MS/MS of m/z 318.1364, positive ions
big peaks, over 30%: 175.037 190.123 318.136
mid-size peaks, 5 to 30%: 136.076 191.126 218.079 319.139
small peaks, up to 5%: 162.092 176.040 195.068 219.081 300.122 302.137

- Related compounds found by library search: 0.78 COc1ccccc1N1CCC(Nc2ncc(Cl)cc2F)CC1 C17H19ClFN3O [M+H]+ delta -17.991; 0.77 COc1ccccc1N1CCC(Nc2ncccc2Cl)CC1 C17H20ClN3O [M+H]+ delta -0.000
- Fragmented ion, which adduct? [M+H]+
- Formula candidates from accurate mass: C17H20ClN3O (-1.2 ppm), C11H25Cl2N3O3 (+5.8 ppm), C15H19N5OS (-6.0 ppm), C15H25ClNO2P (-6.4 ppm); 42 CHNOPSFCl formulas within 10 ppm
- Empirical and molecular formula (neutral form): C17H20ClN3O
- Fragment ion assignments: 195.068 C10H12ClN2+, 190.123 C12H16NO+, 136.076 C8H10NO+
- rdbe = 9
- Deduced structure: COc1ccccc1N1CCC(Nc2ccc(Cl)cn2)CC1
- Which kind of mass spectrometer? Bruker timsTOF Pro 2
- Collision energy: 20 eV
- CCS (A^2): 171.9
